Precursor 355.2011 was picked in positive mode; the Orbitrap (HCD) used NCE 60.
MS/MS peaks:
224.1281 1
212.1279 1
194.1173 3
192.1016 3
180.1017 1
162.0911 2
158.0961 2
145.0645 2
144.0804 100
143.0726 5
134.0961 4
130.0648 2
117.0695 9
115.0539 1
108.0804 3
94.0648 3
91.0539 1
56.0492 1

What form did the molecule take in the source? [M+H]+
Computed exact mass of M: 354.1943
Elemental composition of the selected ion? C21H27N2O3+
What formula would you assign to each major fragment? 144.0804 C10H10N+, 143.0726 C10H9N+, 134.0961 C9H12N+, 117.0695 C9H9+, 94.0648 C6H8N+
Peak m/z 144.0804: C10H10N+
Q: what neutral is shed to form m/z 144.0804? C11H17NO3
Predicted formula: C21H26N2O3
Note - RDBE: 10
Chemical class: Yohimbine alkaloids
NPClassifier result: Alkaloids; Tryptophan alkaloids; Yohimbine-like alkaloids
Groups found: ester, alcohol, methoxy, tertiary amine, benzene ring, indole, piperidine
Please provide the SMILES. COC(=O)C1C(O)CCC2CN3CCc4c([nH]c5ccccc45)C3CC21
Most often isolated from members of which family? Apocynaceae
